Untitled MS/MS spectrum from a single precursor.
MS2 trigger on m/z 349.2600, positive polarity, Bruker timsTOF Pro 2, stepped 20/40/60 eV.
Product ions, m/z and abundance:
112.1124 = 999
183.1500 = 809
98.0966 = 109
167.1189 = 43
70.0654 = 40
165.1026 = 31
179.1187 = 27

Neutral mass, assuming [M+H]+: 349.2600 - 1.0073 = 348.2527 Da.
10 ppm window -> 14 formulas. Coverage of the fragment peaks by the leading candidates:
C19H32N4O2 +0.6 ppm, 100%
C16H33FN4O3 -2.7 ppm, 95%
C17H37N2O3P -4.2 ppm, 95%
C12H29FN10O +5.0 ppm, 97%
C16H36N4O2S -9.1 ppm, 95%
Fragment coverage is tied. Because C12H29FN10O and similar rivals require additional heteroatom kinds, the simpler C19H32N4O2 is chosen (+0.6 ppm; RDBE 6).
Breaking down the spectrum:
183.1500 C10H19N2O+, loss of C9H14N2O
167.1189 C9H15N2O+, loss of C10H18N2O
165.1026 C9H13N2O+, loss of C10H20N2O
112.1124 C7H14N+, loss of C12H19N3O2
98.0966 C6H12N+, loss of C13H21N3O2
70.0654 C4H8N+, loss of C15H25N3O2
Structural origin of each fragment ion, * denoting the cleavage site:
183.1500 *CNC(C)C(=O)N1CCC(C)CC1
165.1026 *C1CCOC1c1cnn(CC)c1
98.0966 *N1CCC(C)CC1
Structure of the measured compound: 2-({[2-(1-ethyl-1H-pyrazol-4-yl)oxolan-3-yl]methyl}amino)-1-(4-methylpiperidin-1-yl)propan-1-one, C19H32N4O2, CCn1cc(C2OCCC2CNC(C)C(=O)N2CCC(C)CC2)cn1.
